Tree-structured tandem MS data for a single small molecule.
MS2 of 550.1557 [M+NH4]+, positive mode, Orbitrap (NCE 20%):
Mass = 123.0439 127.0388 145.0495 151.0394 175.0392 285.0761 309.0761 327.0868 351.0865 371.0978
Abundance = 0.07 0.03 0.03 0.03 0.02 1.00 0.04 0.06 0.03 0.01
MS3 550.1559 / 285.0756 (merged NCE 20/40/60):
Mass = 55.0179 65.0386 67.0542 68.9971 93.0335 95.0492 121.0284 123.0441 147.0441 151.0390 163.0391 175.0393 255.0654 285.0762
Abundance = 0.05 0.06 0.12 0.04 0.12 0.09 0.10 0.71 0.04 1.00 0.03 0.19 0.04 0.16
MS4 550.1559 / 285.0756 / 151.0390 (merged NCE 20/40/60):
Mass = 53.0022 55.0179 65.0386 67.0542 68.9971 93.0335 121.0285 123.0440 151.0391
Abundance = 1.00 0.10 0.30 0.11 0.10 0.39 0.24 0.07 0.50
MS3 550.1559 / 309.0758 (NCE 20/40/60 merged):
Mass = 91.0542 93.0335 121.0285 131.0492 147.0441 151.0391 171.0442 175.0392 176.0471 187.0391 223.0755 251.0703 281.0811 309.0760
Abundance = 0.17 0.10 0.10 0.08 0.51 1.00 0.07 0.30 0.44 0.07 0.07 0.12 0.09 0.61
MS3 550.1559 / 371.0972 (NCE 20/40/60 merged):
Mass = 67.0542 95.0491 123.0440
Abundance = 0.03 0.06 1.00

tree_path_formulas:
C25H28NO13+, minus C9H15NO8 gives C16H13O5+, minus C8H6O2 gives C8H7O3+
C25H28NO13+, minus C7H15NO8 gives C18H13O5+
C25H28NO13+, minus C9H9NO3 gives C16H19O10+
formula: C25H24O13
class: Isoflavonoids / Furanoisoflavonoids
smiles: O=C(O)CC(=O)OCC1OC(Oc2ccc3c(c2)OCC2c4cc5c(cc4OC32)OCO5)C(O)C(O)C1O
